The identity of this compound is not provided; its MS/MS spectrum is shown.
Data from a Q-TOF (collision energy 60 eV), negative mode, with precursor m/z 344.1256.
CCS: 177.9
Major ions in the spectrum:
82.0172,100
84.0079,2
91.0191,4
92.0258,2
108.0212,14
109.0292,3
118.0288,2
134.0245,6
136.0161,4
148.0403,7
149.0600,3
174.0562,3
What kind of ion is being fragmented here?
[M-H]-
What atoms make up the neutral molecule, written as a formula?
C17H19N3O5
What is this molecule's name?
N-[(3S,4S)-4-(1H-pyrazol-4-yloxy)oxolan-3-yl]-3,4-dihydro-2H-1,5-benzodioxepine-6-carboxamide
Candidate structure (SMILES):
C1CCOc2c(cccc2C(=O)NC2COCC2Oc2cn[nH]c2)O1
